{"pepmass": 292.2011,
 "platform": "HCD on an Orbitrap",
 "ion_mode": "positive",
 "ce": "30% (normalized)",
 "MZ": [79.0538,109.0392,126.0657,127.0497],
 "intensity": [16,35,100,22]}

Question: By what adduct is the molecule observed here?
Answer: [M+H]+
Question: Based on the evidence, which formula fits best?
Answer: C16H25N3O2
Question: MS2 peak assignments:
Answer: 126.0657 C5H8N3O+, 109.0392 C5H5N2O+, 79.0538 C6H7+
Question: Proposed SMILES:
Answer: C1C(CO)C=CC1NC(=O)c1cc(C)nn1C(CC)CC
